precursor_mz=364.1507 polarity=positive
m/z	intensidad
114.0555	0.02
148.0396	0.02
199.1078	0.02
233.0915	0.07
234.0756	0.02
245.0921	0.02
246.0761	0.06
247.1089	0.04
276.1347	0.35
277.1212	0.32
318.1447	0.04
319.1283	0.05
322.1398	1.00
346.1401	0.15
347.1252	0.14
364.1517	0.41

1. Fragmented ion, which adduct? [M+H]+
2. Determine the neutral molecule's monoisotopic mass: 363.1430
3. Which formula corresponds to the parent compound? C17H21N3O6
4. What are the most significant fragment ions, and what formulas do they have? 347.1252 C17H19N2O6+, 346.1401 C17H20N3O5+, 322.1398 C15H20N3O5+, 277.1212 C14H17N2O4+, 276.1347 C14H18N3O3+
5. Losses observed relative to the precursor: H3N (ammonia) to 347.1252; H2O (water) to 346.1401; C2H2O (ketene) to 322.1398
6. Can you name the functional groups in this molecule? carboxylic acid; amide; benzene ring; morpholine
7. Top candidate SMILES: CC(=O)N(CC(=O)O)CC1CN(C(=O)c2cccc(C(N)=O)c2)CCO1
8. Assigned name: 2-(N-{[4-(3-carbamoylbenzoyl)morpholin-2-yl]methyl}acetamido)acetic acid
9. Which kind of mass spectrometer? Bruker timsTOF Pro 2
10. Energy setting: 20 eV
11. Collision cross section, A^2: 180.6
